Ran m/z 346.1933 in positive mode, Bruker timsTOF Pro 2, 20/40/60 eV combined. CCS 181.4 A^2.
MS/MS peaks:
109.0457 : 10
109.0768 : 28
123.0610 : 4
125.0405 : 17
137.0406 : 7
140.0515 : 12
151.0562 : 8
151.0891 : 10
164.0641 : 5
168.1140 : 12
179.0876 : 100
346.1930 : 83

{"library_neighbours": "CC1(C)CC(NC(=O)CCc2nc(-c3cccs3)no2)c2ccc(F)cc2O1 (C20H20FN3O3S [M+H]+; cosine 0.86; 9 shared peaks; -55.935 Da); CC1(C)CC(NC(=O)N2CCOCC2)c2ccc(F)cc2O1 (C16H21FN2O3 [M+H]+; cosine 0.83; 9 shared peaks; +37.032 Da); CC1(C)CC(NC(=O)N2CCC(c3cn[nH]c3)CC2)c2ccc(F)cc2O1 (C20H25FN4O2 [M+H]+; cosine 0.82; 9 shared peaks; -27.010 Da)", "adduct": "[M+H]+", "neutral_mass": "345.1853", "formula": "C19H24FN3O2", "fragments": "179.0876 C11H12FO+, 151.0562 C9H8FO+, 140.0515 C7H7FNO+, 125.0405 C7H6FO+, 109.0457 C7H6F+", "smiles": "Cc1c(CCC(=O)NC2CC(C)(C)Oc3cc(F)ccc32)cnn1C"}
